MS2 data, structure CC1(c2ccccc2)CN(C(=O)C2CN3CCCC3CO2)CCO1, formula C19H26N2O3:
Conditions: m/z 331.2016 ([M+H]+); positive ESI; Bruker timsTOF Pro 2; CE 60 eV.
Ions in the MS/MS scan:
strong (>30%): 96.081 [C6H10N+]
medium (5-30%): 98.097 [C6H12N+] 126.092 [C7H12NO+]
weak (<5%): 70.066 [C4H8N+] 91.055 [C7H7+] 94.066 [C6H8N+] 115.055 [C9H7+] 117.070 [C9H9+]
Collision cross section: 176.8
